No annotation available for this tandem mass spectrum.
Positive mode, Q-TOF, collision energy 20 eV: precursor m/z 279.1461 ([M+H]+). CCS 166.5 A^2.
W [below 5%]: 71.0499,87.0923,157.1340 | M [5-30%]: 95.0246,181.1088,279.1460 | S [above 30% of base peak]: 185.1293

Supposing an [M+H]+ ion, M works out to 279.1461 - 1.0073 = 278.1388 Da.
Candidate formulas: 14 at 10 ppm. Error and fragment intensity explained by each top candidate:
C10H19FN4O4 -0.8 ppm, 89%
C11H23N2O4P -2.6 ppm, 91%
C12H23ClN2O3 -3.2 ppm, 91%
C13H18N4O3 +3.4 ppm, 100%
C8H16F2N8O -9.7 ppm, 100%
Tie-break: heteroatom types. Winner C13H18N4O3 (+3.4 ppm, RDBE 7); runner-up C8H16F2N8O needs more element kinds.
Annotated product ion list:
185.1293 C9H17N2O2+, loss of C4H2N2O
181.1088 C8H13N4O+, loss of C5H6O2
95.0246 C4H3N2O+, loss of C9H16N2O2
87.0923 C4H11N2+, loss of C9H8N2O3
71.0499 C4H7O+, loss of C9H12N4O2
Give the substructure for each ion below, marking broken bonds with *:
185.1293 *N1CCN(C(=O)C2CCCO2)CC1
181.1088 *N1CCN(C(=O)c2cn[nH]c2)CC1
95.0246 *C(=O)c1cn[nH]c1
87.0923 *N1CCN(*)CC1
Annotation: O=C(c1cn[nH]c1)N1CCN(C(=O)C2CCCO2)CC1, C13H18N4O3
